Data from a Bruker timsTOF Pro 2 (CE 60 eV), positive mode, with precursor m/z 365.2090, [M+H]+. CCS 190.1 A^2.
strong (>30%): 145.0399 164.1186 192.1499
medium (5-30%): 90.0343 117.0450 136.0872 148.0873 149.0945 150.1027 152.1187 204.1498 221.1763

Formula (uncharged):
C20H24N6O
Structure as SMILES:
O=C(c1n[nH]c2ccccc12)N1CCCC(c2nnc3n2CCCCC3)C1
Compound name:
3-(3-{5H,6H,7H,8H,9H-[1,2,4]triazolo[4,3-a]azepin-3-yl}piperidine-1-carbonyl)-1H-indazole
